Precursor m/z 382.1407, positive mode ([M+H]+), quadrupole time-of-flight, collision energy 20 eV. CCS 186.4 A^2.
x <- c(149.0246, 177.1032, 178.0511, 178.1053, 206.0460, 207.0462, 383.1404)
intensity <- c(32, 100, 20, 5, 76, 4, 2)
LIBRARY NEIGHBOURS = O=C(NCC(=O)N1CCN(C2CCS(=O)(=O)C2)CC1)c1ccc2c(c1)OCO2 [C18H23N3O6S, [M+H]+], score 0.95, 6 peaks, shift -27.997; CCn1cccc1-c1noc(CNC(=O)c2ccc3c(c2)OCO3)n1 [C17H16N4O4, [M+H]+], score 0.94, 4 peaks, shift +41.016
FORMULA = C20H19N3O5
FRAGMENTS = 206.0460 C10H8NO4+, 177.1032 C10H13N2O+, 149.0246 C8H5O3+
SMILES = O=C(CNC(=O)c1ccc2c(c1)OCO2)Nc1cccc(N2CCCC2=O)c1
NAME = 2-[(1,3-dioxaindan-5-yl)formamido]-N-[3-(2-oxopyrrolidin-1-yl)phenyl]acetamide
